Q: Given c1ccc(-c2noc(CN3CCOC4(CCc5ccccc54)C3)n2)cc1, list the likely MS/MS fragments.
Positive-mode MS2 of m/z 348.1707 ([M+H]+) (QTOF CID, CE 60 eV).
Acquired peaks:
91.0549 (6) <C7H7+>
115.0550 (5) <C9H7+>
116.0623 (3) <C9H8+>
117.0700 (10) <C9H9+>
127.0551 (27) <C10H7+>
128.0627 (80) <C10H8+>
129.0706 (100) <C10H9+>
131.0856 (8) <C10H11+>
141.0708 (2) <C11H9+>
143.0748 (8) <C10H9N+>
156.0819 (14) <C11H10N+>
158.0974 (18) <C11H12N+>
170.0973 (6) <C12H12N+>
202.1232 (3) <C13H16NO+>
